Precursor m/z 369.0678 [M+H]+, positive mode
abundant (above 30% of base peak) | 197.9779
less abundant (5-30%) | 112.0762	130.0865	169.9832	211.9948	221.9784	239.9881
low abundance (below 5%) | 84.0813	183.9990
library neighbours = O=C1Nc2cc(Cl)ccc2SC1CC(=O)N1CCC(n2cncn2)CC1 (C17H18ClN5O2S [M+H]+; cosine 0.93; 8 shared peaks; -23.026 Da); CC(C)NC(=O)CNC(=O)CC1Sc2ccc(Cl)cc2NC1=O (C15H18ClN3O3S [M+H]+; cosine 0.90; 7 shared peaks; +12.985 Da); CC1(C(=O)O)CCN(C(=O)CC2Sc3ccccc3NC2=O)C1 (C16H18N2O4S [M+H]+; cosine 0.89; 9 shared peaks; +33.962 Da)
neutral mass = 368.0598
formula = C16H17ClN2O4S
fragments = 221.9784 C10H5ClNOS+; 197.9779 C8H5ClNOS+; 169.9832 C7H5ClNS+; 130.0865 C6H12NO2+; 112.0762 C6H10NO+
smiles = O=C(O)C1CCCN(C(=O)CC2Sc3ccc(Cl)cc3NC2=O)C1
instrument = Bruker timsTOF Pro 2
collision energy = 40 eV
ccs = 181.6
